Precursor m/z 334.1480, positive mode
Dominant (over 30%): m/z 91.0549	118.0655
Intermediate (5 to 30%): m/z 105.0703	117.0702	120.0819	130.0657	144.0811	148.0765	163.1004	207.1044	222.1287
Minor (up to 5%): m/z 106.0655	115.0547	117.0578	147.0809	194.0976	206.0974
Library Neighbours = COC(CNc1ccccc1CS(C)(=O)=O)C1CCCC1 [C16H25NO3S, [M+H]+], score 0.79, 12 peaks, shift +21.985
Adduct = [M+H]+
Formula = C18H23NO3S
Fragments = 222.1287 C16H16N+, 163.1004 C10H13NO+, 148.0765 C9H10NO+, 130.0657 C9H8N+, 118.0655 C8H8N+, 117.0702 C9H9+, 105.0703 C8H9+, 91.0549 C7H7+
Rdbe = 8
Smiles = c1(NCC(Cc2ccccc2)OC)ccccc1CS(C)(=O)=O
Instrument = Bruker timsTOF Pro 2
Collision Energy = 40 eV
Ccs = 170.9
